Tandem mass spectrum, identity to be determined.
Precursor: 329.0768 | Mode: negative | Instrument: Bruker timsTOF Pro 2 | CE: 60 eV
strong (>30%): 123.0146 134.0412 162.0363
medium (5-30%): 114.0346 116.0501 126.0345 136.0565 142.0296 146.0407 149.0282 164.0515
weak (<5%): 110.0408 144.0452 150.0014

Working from [M-H]-: M = 329.0768 + 1.0073 = 330.0841 Da.
Formula: C17H15FN2O2S, +0.8 ppm, RDBE 11 (one of 81 candidates at 10 ppm).
Which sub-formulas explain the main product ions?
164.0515 C9H7FNO-, loss of C8H7NOS
162.0363 C9H5FNO-, loss of C8H9NOS
149.0282 C8H4FNO-, loss of C9H10NOS
146.0407 C9H5FN-, loss of C8H9NO2S
142.0296 C9H4NO-, loss of C8H10FNOS
136.0565 C8H7FN-, loss of C9H7NO2S
134.0412 C8H5FN-, loss of C9H9NO2S
126.0345 C9H4N-, loss of C8H10FNO2S
123.0146 C6H5NS-, loss of C11H9FNO2
Parts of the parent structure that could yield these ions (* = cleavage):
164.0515 *C1CC(=O)Nc2cc(F)ccc21
162.0363 *C1CC(=O)Nc2cc(F)ccc21
149.0282 *CC(=O)Nc1cc(F)ccc1*
142.0296 *c1ccc2c(c1)NC(=O)CC2*
Correct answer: CSc1ccccc1NC(=O)C1CC(=O)Nc2cc(F)ccc21 with formula C17H15FN2O2S
